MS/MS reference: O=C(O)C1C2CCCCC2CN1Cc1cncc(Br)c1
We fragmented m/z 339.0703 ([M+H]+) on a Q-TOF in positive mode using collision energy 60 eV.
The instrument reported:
90.0344 22
91.0422 30
95.0863 5
116.9343 6
124.1132 2
142.9498 45
169.9607 100
171.9769 3
293.0660 2
